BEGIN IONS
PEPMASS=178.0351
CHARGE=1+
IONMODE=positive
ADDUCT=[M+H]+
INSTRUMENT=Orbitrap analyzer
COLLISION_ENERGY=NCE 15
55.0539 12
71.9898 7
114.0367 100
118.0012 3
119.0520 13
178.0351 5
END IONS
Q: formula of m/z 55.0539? C4H7+
Deduce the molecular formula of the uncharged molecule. C6H11NOS2
Rings/DBs: 2
So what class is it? Organosulfur compounds > Sulfoxides
Structure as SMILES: C[S+]([O-])CCCCN=C=S
Name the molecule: 4-Methylsulfinylbutyl isothiocyanate
Which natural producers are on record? Brassica oleracea, Raphanus sativus, among others
